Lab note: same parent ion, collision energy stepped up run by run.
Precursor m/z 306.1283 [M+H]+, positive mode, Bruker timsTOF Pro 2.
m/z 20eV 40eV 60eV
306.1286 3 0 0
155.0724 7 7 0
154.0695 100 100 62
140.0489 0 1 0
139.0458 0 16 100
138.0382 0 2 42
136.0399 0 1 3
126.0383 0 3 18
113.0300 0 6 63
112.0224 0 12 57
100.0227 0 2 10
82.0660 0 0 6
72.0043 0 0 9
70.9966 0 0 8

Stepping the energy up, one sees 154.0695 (C8H12NS+) lose its lead to 139.0458 (C7H9NS+).
FRAGMENTS: 154.0695 C8H12NS+, 139.0458 C7H9NS+, 138.0382 C7H8NS+, 126.0383 C6H8NS+, 100.0227 C4H6NS+
FORMULA: C15H19N3O2S
SMILES: CCC(C)(NC(=O)c1cc(C2CC2)on1)c1nc(C)cs1
